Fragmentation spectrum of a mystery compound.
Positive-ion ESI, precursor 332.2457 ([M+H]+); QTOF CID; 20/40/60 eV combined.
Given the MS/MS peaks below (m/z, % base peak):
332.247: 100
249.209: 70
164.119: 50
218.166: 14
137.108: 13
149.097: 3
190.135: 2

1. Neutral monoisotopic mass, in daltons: 331.2372
2. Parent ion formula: C18H30N5O+
3. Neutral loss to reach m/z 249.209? C4H5NO
4. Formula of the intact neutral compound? C18H29N5O
5. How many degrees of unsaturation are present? 7
6. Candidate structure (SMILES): Cc1cc(N2CCC(N(C)C(=O)NC3CC3)CC2)nc(C(C)C)n1
7. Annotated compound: 3-cyclopropyl-1-methyl-1-{1-[6-methyl-2-(propan-2-yl)pyrimidin-4-yl]piperidin-4-yl}urea
